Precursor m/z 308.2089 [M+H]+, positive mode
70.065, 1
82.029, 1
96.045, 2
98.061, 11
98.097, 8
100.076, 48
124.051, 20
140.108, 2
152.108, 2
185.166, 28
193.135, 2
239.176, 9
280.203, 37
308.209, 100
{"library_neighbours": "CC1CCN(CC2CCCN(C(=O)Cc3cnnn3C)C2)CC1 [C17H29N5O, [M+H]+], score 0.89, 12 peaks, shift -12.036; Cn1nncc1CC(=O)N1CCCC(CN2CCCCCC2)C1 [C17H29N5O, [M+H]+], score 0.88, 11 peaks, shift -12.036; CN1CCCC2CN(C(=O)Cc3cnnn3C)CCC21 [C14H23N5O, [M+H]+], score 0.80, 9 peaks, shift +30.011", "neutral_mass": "307.2008", "candidate_formulas": "C12H26FN5O3 (-1.1 ppm), C15H25N5O2 (+2.6 ppm), C14H29NO6 (+7.0 ppm); 9 CHNOPSFCl formulas within 10 ppm", "formula": "C15H25N5O2", "fragments": "185.166 C10H21N2O+, 124.051 C5H6N3O+, 100.076 C5H10NO+", "smiles": "Cn1nncc1CC(=O)N1CCCC(CN2CCOCC2)C1", "instrument": "Bruker timsTOF Pro 2", "collision_energy": "stepped 20/40/60 eV", "ccs": "166.0"}
